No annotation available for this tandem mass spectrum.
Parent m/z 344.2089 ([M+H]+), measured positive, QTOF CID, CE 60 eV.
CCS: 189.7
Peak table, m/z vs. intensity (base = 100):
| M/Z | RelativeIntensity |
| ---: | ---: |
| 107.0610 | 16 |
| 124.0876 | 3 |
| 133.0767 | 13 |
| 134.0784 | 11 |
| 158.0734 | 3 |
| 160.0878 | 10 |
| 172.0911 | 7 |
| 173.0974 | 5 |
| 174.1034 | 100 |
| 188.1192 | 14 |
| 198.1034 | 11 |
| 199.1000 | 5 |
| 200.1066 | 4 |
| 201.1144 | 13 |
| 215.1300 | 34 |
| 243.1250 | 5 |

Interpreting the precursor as [M+H]+ gives M = 344.2089 - 1.0073, i.e. 343.2016 Da.
Formula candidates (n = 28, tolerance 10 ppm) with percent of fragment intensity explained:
C9H27FN9O2P +2.0 ppm, 78%
C18H25N5O2 +2.3 ppm, 96%
C13H23F2N9 -8.2 ppm, 74%
C23H25N3 -9.4 ppm, 69%
C16H24F3N5 +9.4 ppm, 70%
Looks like C18H25N5O2 is the answer: fragments fit, +2.3 ppm, RDBE 9.
Peak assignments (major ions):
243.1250 C13H15N4O+, loss of C5H11NO
215.1300 C12H15N4+, loss of C6H11NO2
201.1144 C11H13N4+, loss of C7H13NO2
199.1000 C11H11N4+, loss of C7H15NO2
198.1034 C12H12N3+, loss of C6H14N2O2
188.1192 C11H14N3+, loss of C7H12N2O2
174.1034 C10H12N3+, loss of C8H14N2O2
160.0878 C9H10N3+, loss of C9H16N2O2
107.0610 C6H7N2+, loss of C12H19N3O2
Compound: Cc1cc(C)nc(-n2nc(C)c(CC(=O)N3CCOCC3C)c2C)n1; Formula: C18H25N5O2
